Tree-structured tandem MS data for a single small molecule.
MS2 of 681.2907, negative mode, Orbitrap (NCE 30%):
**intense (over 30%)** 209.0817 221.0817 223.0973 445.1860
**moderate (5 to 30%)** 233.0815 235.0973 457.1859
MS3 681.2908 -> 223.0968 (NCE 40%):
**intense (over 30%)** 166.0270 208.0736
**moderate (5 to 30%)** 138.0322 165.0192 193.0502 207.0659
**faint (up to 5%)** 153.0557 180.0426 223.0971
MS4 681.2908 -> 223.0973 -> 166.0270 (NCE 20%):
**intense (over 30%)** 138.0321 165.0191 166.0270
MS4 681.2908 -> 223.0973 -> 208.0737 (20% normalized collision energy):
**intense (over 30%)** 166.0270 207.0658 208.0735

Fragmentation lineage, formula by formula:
C37H45O12- -(C25H30O8)-> C12H15O4- -(CH3)-> C11H12O4-
Adduct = [M-H]-
Formula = C37H46O12
Class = Diarylheptanoids / Linear diarylheptanoids
Smiles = CCCC(=O)c1c(O)c(Cc2c(O)c(Cc3c(O)c(C)c(OC)c(C(=O)CCC)c3O)c(O)c(C(=O)C(C)CC)c2O)c(O)c(C)c1OC
Name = Agrimol B
